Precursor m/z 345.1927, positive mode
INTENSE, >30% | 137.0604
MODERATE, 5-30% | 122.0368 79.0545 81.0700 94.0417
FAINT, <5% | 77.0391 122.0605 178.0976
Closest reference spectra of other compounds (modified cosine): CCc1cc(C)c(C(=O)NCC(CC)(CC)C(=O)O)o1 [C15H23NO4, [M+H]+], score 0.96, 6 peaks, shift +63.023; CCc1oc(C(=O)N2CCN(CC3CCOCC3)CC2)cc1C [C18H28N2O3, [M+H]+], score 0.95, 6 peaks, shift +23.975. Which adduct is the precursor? [M+H]+. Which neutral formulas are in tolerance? C18H24N4O3 (+1.7 ppm), C14H30ClFN2O4 (-6.9 ppm), C18H29FO3S (+9.5 ppm); 43 CHNOPSFCl formulas within 10 ppm. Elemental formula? C18H24N4O3. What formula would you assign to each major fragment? 137.0604 C8H9O2+; 122.0368 C5H4N3O+; 94.0417 C4H4N3+; 81.0700 C6H9+; 79.0545 C6H7+; 77.0391 C6H5+. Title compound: 2-(dimethylamino)-6-[1-(5-ethyl-3-methylfuran-2-carbonyl)pyrrolidin-3-yl]pyrimidin-4-ol. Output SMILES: C1C(c2cc(O)nc(N(C)C)n2)CCN1C(=O)c1oc(CC)cc1C. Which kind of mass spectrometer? Bruker timsTOF Pro 2. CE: 60 eV. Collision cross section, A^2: 182.7.
